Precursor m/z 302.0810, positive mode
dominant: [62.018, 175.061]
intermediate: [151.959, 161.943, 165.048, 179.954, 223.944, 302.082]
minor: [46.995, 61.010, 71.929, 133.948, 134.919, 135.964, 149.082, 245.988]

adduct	[M+H]+
candidate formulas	C11H21ClFNOS2 (0.0 ppm), C17H13F2NS (+0.2 ppm), C14H12ClN5O (+2.3 ppm), C12H11N7OS (-2.8 ppm), C14H11F4NO2 (+3.8 ppm); 28 CHNOPSFCl formulas within 5 ppm
formula	C14H12ClN5O
instrument	Orbitrap ID-X
collision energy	30% (normalized)
